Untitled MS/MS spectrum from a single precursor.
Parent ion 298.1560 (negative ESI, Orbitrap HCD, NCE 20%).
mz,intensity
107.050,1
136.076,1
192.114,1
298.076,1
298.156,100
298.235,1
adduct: [M-H]-
neutral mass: 299.1634
precursor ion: C17H20N3O2-
formula: C17H21N3O2
rdbe: 9
groups: amide, phenol, benzene ring, pyrazole
smiles: CN(Cc1cccc(O)c1)C(=O)C1CCc2cnn(C)c2C1
